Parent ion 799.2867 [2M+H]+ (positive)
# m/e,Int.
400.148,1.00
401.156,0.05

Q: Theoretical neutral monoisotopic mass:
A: 399.1406
Q: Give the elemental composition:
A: C18H20F3N3O4
Q: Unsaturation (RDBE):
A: 9
Q: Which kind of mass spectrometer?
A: Bruker timsTOF Pro 2
Q: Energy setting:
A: 20 eV
Q: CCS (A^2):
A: 271.2
